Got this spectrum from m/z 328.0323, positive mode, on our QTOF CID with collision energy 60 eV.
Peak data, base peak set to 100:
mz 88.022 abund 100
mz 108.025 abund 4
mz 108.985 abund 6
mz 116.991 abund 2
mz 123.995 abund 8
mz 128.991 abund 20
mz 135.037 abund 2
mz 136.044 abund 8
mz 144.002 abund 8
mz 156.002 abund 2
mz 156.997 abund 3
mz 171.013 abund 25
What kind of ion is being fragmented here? [M+H]+
Which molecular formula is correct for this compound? C13H11ClFN3O2S
Annotated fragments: 171.013 C7H5ClFN2+; 88.022 C3H6NS+
Groups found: amide; thioether; benzene ring; aryl fluoride; aryl chloride
Any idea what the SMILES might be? CC(=O)N1CSCC1c1nc(-c2cccc(Cl)c2F)no1
